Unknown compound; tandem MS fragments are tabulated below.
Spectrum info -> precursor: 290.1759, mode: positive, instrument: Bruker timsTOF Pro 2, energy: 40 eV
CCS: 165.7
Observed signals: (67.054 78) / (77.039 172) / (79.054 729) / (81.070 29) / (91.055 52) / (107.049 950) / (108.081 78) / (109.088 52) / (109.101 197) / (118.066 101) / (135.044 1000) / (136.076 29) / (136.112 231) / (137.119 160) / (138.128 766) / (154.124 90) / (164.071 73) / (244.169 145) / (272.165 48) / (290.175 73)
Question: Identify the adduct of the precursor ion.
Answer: [M+H]+
Question: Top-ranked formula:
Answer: C17H23NO3
Question: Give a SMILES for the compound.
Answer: O=C(O)C(c1ccccc1)N1CCC2(O)CCCCC2C1
